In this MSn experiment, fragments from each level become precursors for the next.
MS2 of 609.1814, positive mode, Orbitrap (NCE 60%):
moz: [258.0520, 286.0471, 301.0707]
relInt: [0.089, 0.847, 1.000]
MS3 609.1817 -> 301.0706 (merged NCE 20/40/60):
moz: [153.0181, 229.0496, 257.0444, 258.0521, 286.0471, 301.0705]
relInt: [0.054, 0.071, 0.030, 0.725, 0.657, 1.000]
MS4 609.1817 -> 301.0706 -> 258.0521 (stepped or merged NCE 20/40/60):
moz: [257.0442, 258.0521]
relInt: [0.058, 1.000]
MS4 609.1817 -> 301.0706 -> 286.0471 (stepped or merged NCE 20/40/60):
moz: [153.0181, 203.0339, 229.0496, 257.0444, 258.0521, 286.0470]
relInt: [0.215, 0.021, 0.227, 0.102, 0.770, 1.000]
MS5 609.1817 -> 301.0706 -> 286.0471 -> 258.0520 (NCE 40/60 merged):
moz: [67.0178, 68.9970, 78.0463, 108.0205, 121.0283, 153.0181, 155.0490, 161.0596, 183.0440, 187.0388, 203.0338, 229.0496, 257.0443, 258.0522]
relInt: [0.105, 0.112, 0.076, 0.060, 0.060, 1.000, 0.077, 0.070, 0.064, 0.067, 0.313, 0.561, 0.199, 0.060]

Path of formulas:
C28H33O15+ -(C12H20O9)-> C16H13O6+ -(C2H3O)-> C14H10O5+
C28H33O15+ -(C12H20O9)-> C16H13O6+ -(CH3)-> C15H10O6+ -(CO)-> C14H10O5+
{"adduct": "[M+H]+", "formula": "C28H32O15", "smiles": "COc1ccc(-c2cc(=O)c3c(O)cc(OC4OC(CO)C(O)C(O)C4OC4OC(C)C(O)C(O)C4O)cc3o2)cc1O", "name": "Neodiosmin", "reported_from": "Citrus maxima, Citrus reticulata, Citrus deliciosa and others"}
